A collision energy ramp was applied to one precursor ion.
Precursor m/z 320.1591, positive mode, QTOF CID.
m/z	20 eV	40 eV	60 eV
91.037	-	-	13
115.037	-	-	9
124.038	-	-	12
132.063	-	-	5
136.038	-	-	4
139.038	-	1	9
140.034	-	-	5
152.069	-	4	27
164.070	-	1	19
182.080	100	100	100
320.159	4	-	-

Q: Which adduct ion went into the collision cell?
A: [M+H]+
Q: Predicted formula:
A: C14H20F3N3O2
Q: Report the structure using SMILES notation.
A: OC1(C(F)(F)F)CCCN(Cc2nc(C3CCCC3)no2)C1
Q: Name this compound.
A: 1-[(3-cyclopentyl-1,2,4-oxadiazol-5-yl)methyl]-3-(trifluoromethyl)piperidin-3-ol
